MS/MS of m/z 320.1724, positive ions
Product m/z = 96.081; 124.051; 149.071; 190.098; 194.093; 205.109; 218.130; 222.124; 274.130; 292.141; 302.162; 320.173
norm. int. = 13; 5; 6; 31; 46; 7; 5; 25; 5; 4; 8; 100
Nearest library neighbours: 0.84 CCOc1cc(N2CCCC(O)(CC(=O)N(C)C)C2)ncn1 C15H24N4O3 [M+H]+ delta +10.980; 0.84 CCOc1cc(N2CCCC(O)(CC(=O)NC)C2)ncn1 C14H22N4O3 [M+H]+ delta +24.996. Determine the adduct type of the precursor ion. [M+H]+. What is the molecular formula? C15H21N5O3. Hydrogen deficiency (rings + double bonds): 8. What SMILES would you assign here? CCOc1cc(N2CCCC(O)(Cc3nc(C)no3)C2)ncn1. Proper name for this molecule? 1-(6-ethoxypyrimidin-4-yl)-3-[(3-methyl-1,2,4-oxadiazol-5-yl)methyl]piperidin-3-ol. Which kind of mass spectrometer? Bruker timsTOF Pro 2. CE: 20/40/60 eV combined. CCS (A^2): 173.2.
